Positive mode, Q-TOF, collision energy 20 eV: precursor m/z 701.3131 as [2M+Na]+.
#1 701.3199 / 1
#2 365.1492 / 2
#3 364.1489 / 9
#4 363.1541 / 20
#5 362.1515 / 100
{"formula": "C16H25N3O3S"}
